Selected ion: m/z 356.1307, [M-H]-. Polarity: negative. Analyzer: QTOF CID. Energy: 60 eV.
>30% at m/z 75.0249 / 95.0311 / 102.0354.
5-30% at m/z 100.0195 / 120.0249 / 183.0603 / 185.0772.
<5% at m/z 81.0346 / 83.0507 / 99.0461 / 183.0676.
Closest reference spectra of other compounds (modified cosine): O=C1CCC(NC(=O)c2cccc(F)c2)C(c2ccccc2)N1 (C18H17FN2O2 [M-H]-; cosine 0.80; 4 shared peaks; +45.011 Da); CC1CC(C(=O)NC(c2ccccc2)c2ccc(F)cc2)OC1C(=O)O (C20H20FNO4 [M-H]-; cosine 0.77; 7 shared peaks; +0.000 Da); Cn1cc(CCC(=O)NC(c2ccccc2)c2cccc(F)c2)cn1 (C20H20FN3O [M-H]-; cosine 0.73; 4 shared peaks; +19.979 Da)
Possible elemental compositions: C20H20FNO4 (+1.0 ppm), C13H25F2N3O2S2 (+6.6 ppm), C10H21ClF5N5O (+7.0 ppm), C13H23N7OS2 (-7.2 ppm); 69 CHNOPSFCl formulas within 10 ppm
What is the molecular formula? C20H20FNO4
Structure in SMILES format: CC1CC(C(=O)NC(c2ccccc2)c2cccc(F)c2)OC1C(=O)O
